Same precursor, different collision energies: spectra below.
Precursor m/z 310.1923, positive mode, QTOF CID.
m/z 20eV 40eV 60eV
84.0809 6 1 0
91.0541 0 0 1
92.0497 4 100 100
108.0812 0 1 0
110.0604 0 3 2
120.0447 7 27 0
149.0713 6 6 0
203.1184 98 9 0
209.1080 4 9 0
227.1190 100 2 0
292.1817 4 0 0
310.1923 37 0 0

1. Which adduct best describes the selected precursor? [M+H]+
2. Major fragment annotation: 203.1184 C12H15N2O+, 120.0447 C7H6NO+, 92.0497 C6H6N+
3. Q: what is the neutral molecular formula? C19H23N3O
4. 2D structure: N1(C(=O)c2cccc(C)n2)CCC(Nc2cccc(C)c2)CC1
